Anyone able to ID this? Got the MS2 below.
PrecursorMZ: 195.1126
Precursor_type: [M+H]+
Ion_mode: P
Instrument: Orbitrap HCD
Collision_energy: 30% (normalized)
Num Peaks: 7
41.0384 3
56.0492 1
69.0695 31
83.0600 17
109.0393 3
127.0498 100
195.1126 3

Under [M+H]+, neutral M equals 195.1126 - 1.0073 = 194.1053 Da.
Tolerance 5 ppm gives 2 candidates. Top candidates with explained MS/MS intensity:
C10H14N2O2 -1.1 ppm, 100%
C5H15ClN6 +3.4 ppm, 24%
C10H14N2O2 (-1.1 ppm, RDBE 5) gives the best fit to the product ions.
Reading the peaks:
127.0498 C5H7N2O2+, loss of C5H8
83.0600 C4H7N2+, loss of C6H8O2
69.0695 C5H9+, loss of C5H6N2O2
41.0384 C3H5+, loss of C7H10N2O2
Substructures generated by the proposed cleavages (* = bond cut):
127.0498 *n1ncc(C(=O)O)c1C
83.0600 *c1cnn(*)c1C
69.0695 *C1CCCC1
Conclusion: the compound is Cc1c(C(=O)O)cnn1C1CCCC1, formula C10H14N2O2.
